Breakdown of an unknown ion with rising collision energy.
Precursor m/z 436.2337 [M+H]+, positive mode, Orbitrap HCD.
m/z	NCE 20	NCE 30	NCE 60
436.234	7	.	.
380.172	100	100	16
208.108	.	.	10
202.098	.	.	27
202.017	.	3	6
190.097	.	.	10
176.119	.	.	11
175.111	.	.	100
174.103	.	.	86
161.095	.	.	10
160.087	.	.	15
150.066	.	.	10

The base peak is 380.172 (C20H22N5O3+) when the collision energy is low and 175.111 (C10H13N3+) when it is high.
{"fragments": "380.172 C20H22N5O3+; 202.098 C11H12N3O+; 176.119 C10H14N3+; 175.111 C10H13N3+; 174.103 C10H12N3+", "formula": "C24H29N5O3", "smiles": "Cc1nn(C(C)(C)C)c2nc(C(C)C)cc(C(=O)Nc3ccc4c(c3)OCC(=O)N4C)c12"}
